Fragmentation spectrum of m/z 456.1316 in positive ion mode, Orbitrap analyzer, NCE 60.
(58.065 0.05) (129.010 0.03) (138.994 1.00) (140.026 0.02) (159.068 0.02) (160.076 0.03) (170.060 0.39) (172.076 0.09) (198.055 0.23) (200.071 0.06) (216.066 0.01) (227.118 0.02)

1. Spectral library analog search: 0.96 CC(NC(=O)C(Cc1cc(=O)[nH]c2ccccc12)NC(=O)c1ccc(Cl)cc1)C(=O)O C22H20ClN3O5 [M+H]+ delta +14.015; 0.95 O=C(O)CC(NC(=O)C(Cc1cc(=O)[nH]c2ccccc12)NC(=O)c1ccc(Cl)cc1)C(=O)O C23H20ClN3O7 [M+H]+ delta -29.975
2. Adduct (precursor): [M+H]+
3. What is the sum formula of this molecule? C23H22ClN3O5
4. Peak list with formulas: 198.055 C12H8NO2+, 170.060 C11H8NO+, 138.994 C7H4ClO+
5. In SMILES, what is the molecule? CCC(NC(=O)C(Cc1cc(=O)[nH]c2ccccc12)NC(=O)c1ccc(Cl)cc1)C(=O)O
